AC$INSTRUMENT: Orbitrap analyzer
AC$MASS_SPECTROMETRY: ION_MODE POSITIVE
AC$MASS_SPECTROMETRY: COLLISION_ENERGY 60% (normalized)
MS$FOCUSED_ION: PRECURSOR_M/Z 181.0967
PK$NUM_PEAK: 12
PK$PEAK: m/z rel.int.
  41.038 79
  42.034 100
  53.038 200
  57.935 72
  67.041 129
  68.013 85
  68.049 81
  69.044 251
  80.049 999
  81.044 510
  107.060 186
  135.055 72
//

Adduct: [M+H]+
Neutral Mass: 180.0899
Precursor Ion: C9H13N2O2+
Formula: C9H12N2O2
Groups: carboxylic acid; pyrazole
Name: 5-cyclopropyl-1-ethyl-1H-pyrazole-4-carboxylic acid
Smiles: C(C)n1ncc(C(=O)O)c1C1CC1
